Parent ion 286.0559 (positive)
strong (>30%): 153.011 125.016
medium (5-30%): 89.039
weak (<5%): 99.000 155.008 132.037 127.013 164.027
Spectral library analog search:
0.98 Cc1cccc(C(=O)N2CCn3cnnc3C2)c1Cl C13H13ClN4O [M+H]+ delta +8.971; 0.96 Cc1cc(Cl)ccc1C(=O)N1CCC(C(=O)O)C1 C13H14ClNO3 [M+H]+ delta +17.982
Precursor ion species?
[M+H]+
Anyone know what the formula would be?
C12H10ClF2N3O
Write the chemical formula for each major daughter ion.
153.011 C8H6ClO+; 125.016 C7H6Cl+
Putative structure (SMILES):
Cc1ccc(C(=O)Nc2cnn(C(F)F)c2)cc1Cl
Instrument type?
Bruker timsTOF Pro 2
Which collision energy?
40 eV
CCS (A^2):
165.6
